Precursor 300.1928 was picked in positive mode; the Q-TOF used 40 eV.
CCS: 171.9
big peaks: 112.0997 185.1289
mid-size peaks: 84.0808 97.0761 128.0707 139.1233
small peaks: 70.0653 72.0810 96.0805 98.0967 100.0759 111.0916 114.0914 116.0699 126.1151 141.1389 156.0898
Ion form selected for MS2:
[M+H]+
What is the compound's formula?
C14H25N3O4
Which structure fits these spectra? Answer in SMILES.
CC(C(=O)O)N1CCN(C(C)C(=O)N2CCOCC2)CC1
Structure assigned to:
2-{4-[1-(morpholin-4-yl)-1-oxopropan-2-yl]piperazin-1-yl}propanoic acid
